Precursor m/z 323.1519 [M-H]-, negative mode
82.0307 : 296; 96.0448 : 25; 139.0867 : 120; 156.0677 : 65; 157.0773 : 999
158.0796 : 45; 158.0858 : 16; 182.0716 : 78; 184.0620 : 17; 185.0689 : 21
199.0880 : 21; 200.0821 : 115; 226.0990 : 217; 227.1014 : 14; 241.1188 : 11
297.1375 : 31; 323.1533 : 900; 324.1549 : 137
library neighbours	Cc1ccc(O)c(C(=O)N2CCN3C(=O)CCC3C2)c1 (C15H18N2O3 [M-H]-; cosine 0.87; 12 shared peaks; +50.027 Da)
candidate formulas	C18H20N4O2 (+1.7 ppm), C13H20F4N4O (+5.7 ppm), C11H17FN10O (+6.5 ppm); 34 CHNOPSFCl formulas within 10 ppm
formula	C18H20N4O2
fragments	226.0990 C13H12N3O-; 157.0773 C10H9N2-; 82.0307 C4H4NO-
rdbe	11
name	2-(5-methyl-2-phenyl-1H-imidazole-4-carbonyl)-octahydropyrrolo[1,2-a]pyrazin-6-one
smiles	C1CC(=O)N2CCN(C(=O)c3nc(-c4ccccc4)[nH]c3C)CC12
instrument	Bruker timsTOF Pro 2
collision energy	40 eV
ccs	182.2
